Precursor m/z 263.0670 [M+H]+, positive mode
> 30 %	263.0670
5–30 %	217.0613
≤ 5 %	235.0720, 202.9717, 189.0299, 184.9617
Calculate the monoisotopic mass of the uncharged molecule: 262.0590. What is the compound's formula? C12H10N2O5. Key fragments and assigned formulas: 235.0720 C11H11N2O4+, 217.0613 C11H9N2O3+. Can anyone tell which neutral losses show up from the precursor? CO (carbon monoxide) to 235.0720, CH2O2 (formic acid (or H2O + CO)) to 217.0613. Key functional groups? carboxylic acid, benzene ring. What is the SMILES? CCn1nc(C(=O)O)c(=O)c2cc3c(cc21)OCO3. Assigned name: cinoxacin. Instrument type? Orbitrap ID-X. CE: NCE 20.
